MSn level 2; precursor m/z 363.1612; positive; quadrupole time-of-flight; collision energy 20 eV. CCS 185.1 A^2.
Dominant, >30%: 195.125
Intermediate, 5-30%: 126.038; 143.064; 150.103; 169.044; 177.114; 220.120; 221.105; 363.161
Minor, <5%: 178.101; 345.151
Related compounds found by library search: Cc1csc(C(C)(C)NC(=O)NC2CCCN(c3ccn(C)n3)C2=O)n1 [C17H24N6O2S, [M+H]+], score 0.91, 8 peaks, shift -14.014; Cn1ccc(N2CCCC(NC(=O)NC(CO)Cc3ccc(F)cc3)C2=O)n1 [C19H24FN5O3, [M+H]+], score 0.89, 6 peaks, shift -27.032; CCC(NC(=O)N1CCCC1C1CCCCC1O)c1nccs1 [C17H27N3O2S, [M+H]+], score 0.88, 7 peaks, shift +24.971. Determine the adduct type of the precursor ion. [M+H]+. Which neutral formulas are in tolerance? C21H19FN4O (-1.0 ppm), C18H28F2OS2 (-2.9 ppm), C17H28Cl2N2O2 (+3.1 ppm), C16H22N6O2S (+3.9 ppm); 81 CHNOPSFCl formulas within 10 ppm. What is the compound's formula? C16H22N6O2S. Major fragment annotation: 221.105 C10H13N4O2+, 195.125 C9H15N4O+, 169.044 C7H9N2OS+, 143.064 C6H11N2S+, 126.038 C6H8NS+. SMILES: Cc1csc(C(C)NC(=O)NC2CCCN(c3ccn(C)n3)C2=O)n1.
